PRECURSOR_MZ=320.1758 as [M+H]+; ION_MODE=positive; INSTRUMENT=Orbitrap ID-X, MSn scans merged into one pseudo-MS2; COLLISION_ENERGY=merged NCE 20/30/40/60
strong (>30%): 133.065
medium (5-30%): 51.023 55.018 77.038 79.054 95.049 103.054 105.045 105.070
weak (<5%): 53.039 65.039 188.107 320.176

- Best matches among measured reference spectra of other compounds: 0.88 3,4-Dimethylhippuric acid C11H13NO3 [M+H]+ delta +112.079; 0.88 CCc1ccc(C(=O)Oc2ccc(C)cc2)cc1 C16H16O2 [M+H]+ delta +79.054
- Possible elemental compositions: C20H21N3O (+0.2 ppm), C12H25N5O3S (+2.2 ppm), C8H24F2N7O2P (-3.7 ppm); 11 CHNOPSFCl formulas within 5 ppm
- Determine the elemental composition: C20H21N3O
- Telltale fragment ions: 77.038 = phenyl
- Putative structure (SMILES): Cc1nc2ccccc2n1C1CN(Cc2ccc3c(c2)CCO3)C1
